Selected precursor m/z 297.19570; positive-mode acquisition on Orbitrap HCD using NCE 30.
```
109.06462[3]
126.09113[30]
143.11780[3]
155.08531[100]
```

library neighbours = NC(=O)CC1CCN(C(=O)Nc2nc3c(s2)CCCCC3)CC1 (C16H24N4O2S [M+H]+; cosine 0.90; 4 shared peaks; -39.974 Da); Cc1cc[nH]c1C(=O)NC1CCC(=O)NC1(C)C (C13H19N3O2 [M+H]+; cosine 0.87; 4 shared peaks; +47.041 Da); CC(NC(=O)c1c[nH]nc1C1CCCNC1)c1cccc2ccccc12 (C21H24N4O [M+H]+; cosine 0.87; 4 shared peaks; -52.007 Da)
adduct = [M+H]+
candidate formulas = C9H22F2N8O (-0.1 ppm), C19H24N2O (-1.5 ppm), C11H26ClFN6 (-2.5 ppm); 6 CHNOPSFCl formulas within 5 ppm
formula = C19H24N2O
precursor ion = C19H25N2O+
fragments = 155.08531 C12H11+, 126.09113 C7H12NO+
groups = amide, primary amine, benzene ring
smiles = CC(NC(=O)C1CCCC1CN)c1cccc2ccccc12
